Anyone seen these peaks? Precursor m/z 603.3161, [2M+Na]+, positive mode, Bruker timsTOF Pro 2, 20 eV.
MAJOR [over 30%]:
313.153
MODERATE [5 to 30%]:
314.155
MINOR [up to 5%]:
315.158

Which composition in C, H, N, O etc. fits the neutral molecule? C16H22N2O3
Determine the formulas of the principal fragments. 313.153 C16H22N2NaO3+
